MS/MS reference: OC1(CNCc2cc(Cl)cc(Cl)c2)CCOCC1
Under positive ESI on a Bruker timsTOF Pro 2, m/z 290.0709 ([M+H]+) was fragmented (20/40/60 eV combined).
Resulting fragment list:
M/Z | Abundance | Ion
89.0391 | 7 | C7H5+
97.0652 | 17 | C6H9O+
99.0001 | 4 | 
122.9999 | 18 | C7H4Cl+
124.0073 | 8 | C7H5Cl+
158.9767 | 100 | C7H5Cl2+
272.0608 | 68 | C13H16Cl2NO+
290.0713 | 6 | C13H18Cl2NO2+
